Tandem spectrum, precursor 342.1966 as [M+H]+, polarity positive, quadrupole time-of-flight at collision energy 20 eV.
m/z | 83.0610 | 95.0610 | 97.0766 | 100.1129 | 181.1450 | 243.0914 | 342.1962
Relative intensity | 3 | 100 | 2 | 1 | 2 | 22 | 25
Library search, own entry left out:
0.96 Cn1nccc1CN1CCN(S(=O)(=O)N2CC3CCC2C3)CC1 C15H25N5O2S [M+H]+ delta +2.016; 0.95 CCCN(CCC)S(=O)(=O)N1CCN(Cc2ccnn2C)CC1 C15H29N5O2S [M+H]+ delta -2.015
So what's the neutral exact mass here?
341.1885
What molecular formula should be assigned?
C15H27N5O2S
What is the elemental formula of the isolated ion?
C15H28N5O2S+
Substructure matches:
tertiary amine, sulfonamide, piperazine, pyrazole
Tentative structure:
O=S(=O)(N1CCN(Cc2ccnn2C)CC1)N(C)C1CCCC1
